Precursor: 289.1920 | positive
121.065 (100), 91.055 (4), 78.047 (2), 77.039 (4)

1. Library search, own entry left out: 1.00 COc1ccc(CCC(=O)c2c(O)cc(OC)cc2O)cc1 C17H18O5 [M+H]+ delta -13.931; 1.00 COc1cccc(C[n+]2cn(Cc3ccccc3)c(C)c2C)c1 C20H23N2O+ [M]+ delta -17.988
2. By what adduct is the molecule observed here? [M+H]+
3. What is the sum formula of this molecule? C17H24N2O2
4. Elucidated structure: COc1ccc(CN(C)C(=O)NCC2CC=CCC2)cc1
5. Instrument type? Bruker timsTOF Pro 2
6. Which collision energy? 40 eV
7. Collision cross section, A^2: 170.8
